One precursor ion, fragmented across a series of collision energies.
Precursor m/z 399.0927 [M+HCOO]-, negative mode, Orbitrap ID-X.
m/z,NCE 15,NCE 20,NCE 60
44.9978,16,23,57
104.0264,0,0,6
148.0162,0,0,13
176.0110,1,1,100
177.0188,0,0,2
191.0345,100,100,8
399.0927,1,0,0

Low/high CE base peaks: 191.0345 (C10H7O4-) / 176.0110 (C9H4O4-).
Major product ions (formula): 191.0345 C10H7O4-; 176.0110 C9H4O4-; 148.0162 C8H4O3-; 44.9978 CHO2-
Give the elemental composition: C16H18O9
Biosynthesis-based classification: Shikimates and Phenylpropanoids / Coumarins / Simple coumarins
Resolved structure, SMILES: COc1cc2oc(=O)ccc2cc1OC1OC(CO)C(O)C(O)C1O
Record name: Magnolioside
Taxa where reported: Artemisia santolinifolia, Artemisia gmelinii and others
